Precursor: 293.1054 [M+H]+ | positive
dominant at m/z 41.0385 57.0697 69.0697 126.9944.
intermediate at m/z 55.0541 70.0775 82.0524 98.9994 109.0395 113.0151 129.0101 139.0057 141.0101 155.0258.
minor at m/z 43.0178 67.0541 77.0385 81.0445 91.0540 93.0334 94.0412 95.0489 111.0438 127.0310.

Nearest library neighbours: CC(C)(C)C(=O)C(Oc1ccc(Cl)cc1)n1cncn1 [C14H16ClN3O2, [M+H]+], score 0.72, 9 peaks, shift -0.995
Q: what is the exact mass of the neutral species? 292.0979
Which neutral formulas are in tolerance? C15H17ClN2O2 (+0.9 ppm), C13H16N4O2S (-4.4 ppm), C13H21FO2S2 (+4.9 ppm); 21 CHNOPSFCl formulas within 5 ppm
Determine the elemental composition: C15H17ClN2O2
Structure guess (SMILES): CC(C)(C)C(=O)C(Oc1ccc(Cl)cc1)n1ccnc1
Q: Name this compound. Climbazole
Instrument: Orbitrap ID-X
Collision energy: NCE 60%
